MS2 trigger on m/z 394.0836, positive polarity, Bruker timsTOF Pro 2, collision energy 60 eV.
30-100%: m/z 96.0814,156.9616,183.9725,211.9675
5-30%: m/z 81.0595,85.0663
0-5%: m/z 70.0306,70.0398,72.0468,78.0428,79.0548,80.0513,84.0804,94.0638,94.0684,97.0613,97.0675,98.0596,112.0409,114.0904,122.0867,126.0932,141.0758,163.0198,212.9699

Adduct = [M+H]+
Formula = C17H17Cl2N5O2
Name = 1-(4,5-dichloro-1H-indole-2-carbonyl)-3-[(1H-1,2,3-triazol-1-yl)methyl]piperidin-3-ol
Smiles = O=C(c1cc2c(Cl)c(Cl)ccc2[nH]1)N1CCCC(O)(Cn2ccnn2)C1
